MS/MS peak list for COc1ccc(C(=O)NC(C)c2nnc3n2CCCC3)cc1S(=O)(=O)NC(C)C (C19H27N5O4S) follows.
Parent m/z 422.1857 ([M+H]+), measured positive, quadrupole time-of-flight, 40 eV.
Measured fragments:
abundant (30-100%): 256.064, 150.103. less abundant (5-30%): 422.186, 258.062, 224.038, 214.017, 199.006, 151.039, 124.088. low abundance (0-5%): 135.045, 108.056.
CCS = 201.8
